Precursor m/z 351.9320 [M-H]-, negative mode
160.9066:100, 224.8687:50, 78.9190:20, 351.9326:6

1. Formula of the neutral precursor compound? C10H12BrNO4S2
2. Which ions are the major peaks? 224.8687 C4H2BrO2S2-; 160.9066 C4H2BrS-; 78.9190 Br-
3. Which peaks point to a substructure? 78.9190 = bromide
4. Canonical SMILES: CC1CCC(C(=O)O)N1S(=O)(=O)c1sccc1Br
5. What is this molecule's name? rac-(2R,5R)-1-[(3-bromothiophen-2-yl)sulfonyl]-5-methylpyrrolidine-2-carboxylic acid
6. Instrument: Bruker timsTOF Pro 2
7. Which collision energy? 20 eV
8. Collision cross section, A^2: 225.7
